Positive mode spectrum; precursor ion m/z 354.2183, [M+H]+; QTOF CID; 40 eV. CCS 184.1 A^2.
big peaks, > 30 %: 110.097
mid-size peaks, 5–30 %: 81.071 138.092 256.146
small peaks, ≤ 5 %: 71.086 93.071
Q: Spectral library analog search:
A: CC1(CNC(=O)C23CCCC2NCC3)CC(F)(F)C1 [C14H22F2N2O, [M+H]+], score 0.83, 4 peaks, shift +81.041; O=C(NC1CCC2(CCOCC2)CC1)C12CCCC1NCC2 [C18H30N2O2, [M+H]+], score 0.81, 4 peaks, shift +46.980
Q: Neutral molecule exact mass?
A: 353.2103
Q: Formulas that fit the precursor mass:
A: C16H30F3N3S (-0.7 ppm), C18H28FN3O3 (-1.3 ppm), C21H27N3O2 (+2.0 ppm), C14H32N3O5P (+8.7 ppm); 31 CHNOPSFCl formulas within 10 ppm
Q: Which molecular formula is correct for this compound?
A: C21H27N3O2
Q: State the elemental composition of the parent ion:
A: C21H28N3O2+
Q: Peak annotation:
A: 256.146 C15H18N3O+, 138.092 C8H12NO+, 110.097 C7H12N+, 93.071 C7H9+, 81.071 C6H9+
Q: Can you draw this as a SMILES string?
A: C1CC2CN(C(=O)C(CC)CC)CC2(c2nc(-c3ccccc3)no2)C1
